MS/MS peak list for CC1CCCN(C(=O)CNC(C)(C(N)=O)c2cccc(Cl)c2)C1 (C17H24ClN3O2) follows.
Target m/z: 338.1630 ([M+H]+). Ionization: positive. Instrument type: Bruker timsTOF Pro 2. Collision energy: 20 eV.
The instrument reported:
<peaks>
* 100.112,5 C6H14N+
* 154.043,3 C8H9ClN+
* 157.134,50 C8H17N2O+
* 182.037,5 C9H9ClNO+
* 293.142,100 C16H22ClN2O+
* 338.163,24 C17H25ClN3O2+
</peaks>
CCS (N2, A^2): 180.1
